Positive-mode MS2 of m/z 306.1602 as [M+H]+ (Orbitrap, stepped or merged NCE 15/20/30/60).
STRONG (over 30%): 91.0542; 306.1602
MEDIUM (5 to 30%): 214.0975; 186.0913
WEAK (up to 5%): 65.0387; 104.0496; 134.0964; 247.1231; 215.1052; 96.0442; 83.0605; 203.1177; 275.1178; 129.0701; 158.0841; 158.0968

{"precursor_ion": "C19H20N3O+", "neutral_losses": "C7H8 (toluene) to 214.0975", "diagnostic_ions": "91.0542 = benzyl/tropylium", "formula": "C19H19N3O", "rdbe": "12", "groups": "tertiary amine, benzene ring, pyrimidine", "smiles": "CN(Cc1ccccc1)Cc1cc(=O)nc(-c2ccccc2)[nH]1"}
